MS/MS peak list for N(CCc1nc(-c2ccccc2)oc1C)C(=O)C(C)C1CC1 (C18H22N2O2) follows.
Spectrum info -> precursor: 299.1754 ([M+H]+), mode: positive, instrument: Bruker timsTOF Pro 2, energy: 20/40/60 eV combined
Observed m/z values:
low (up to 5%):
281.165 [C18H21N2O+] 271.181 [C17H23N2O+] 196.134 84.045 [C4H6NO+]
mid (5 to 30%):
203.119 [C12H15N2O+] 174.092 [C11H12NO+] 144.081 [C10H10N+] 105.034 [C7H5O+] 104.050 [C7H6N+] 83.049 [C5H7O+] 77.039 [C6H5+] 69.070 [C5H9+]
high (over 30%):
299.176 [C18H23N2O2+] 229.098 [C13H13N2O2+] 186.092 [C12H12NO+]
CCS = 173.4
